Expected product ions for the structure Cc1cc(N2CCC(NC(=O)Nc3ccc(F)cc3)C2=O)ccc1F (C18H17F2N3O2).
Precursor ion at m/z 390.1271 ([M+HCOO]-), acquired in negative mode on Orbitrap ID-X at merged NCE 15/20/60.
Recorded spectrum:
| m/z | rel. int. | ion |
|---|---|---|
| 344.1206 | 100 | C18H16F2N3O2- |
| 110.0405 | 60 | C6H5FN- |
| 233.0721 | 27 |  |
| 44.9976 | 12 |  |
| 41.9980 | 7 | CNO- |
| 124.0560 | 4 |  |
| 177.0824 | 2 |  |
